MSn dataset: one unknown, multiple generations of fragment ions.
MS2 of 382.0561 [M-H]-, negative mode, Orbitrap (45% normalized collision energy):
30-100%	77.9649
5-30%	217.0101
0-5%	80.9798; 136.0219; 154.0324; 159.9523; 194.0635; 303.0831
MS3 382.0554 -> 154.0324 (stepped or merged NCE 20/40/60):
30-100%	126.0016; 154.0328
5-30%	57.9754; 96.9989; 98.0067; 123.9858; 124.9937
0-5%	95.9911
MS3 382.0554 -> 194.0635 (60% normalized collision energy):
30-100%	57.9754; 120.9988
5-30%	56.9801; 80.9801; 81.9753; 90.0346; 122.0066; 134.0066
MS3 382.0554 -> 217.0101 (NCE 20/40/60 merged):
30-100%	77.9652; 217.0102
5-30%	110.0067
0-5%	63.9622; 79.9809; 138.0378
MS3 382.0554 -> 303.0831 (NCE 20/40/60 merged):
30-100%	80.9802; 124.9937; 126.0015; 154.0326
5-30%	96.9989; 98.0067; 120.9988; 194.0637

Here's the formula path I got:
C12H20N3O5S3- -(C5H11NO3S)-> C7H9N2O2S2-
C12H20N3O5S3- -(HNO2S)-> C12H19N2O3S2-
Give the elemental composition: C12H21N3O5S3
What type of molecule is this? Organoheterocyclic compounds > Thienothiazines
Which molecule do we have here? Brinzolamide
2D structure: CCNC1CN(CCCOC)S(=O)(=O)c2sc(S(N)(=O)=O)cc21
